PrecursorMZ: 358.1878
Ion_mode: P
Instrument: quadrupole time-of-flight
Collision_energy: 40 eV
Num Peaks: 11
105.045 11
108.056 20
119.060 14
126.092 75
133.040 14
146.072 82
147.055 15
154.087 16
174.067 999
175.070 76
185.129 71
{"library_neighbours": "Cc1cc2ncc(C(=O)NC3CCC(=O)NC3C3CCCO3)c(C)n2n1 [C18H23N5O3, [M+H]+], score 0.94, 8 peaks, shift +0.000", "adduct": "[M+H]+", "neutral_mass": "357.1801", "candidate_formulas": "C18H23N5O3 (+1.2 ppm), C17H27NO7 (+5.0 ppm), C10H28ClN9OS (-5.8 ppm); 45 CHNOPSFCl formulas within 10 ppm", "formula": "C18H23N5O3", "smiles": "CNC(=O)C12CCOCC1CN(C(=O)c1cnc3cc(C)nn3c1C)C2"}
